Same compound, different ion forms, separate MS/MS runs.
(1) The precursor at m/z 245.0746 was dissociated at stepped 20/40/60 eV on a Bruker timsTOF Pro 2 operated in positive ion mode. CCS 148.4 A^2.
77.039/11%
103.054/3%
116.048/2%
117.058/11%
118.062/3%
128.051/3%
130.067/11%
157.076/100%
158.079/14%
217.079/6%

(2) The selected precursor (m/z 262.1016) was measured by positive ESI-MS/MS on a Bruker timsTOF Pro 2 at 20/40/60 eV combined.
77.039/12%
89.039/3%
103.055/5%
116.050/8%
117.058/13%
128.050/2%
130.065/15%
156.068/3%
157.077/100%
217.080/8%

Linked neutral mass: 261.0939 from 245.0746 as [M+H-NH3]+; 261.0943 from 262.1016 as [M+H]+
Molecular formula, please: C13H15N3OS. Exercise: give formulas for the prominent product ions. from the [M+H]+ precursor, 217.080 C12H13N2S+, 157.077 C10H9N2+, 156.068 C10H8N2+, 77.039 C6H5+. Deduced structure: CC(SCc1ccn(-c2ccccc2)n1)C(N)=O.
